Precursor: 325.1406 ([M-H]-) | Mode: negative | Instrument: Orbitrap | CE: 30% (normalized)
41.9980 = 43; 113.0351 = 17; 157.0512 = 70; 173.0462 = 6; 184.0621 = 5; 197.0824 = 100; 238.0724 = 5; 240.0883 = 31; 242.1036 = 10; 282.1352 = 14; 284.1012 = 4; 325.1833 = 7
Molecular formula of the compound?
C16H18N6O2
Formula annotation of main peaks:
242.1036 C12H12N5O-; 240.0883 C12H10N5O-; 238.0724 C12H8N5O-; 197.0824 C11H9N4-; 184.0621 C9H6N5-; 173.0462 C8H5N4O-; 157.0512 C8H5N4-; 41.9980 CNO-
Give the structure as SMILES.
C(=O)(Cc1nnc2cc(-c3nc(C4CC4)no3)ccn12)NC(C)C
Structure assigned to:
2-[7-(3-CYCLOPROPYL-1,2,4-OXADIAZOL-5-YL)-[1,2,4]TRIAZOLO[4,3-A]PYRIDIN-3-YL]-N-(PROPAN-2-YL)ACETAMIDE
